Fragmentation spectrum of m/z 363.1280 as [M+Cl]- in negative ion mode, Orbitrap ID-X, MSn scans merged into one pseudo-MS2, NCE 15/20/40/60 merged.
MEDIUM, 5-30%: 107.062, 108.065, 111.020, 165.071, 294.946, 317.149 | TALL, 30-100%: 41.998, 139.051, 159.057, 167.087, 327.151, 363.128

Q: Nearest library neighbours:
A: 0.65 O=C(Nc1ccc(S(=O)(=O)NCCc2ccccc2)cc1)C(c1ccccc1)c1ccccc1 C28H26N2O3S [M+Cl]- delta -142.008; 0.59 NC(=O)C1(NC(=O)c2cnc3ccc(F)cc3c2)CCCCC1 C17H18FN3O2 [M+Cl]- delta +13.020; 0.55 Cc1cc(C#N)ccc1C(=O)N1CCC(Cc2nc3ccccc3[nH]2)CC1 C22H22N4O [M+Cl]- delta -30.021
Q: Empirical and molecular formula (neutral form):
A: C19H21FN2O2
Q: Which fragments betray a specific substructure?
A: 41.998 = cyanate
Q: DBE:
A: 10
Q: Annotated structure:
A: CC(NC(=O)C(c1ccccc1)c1ccccc1)C(=O)NCCF
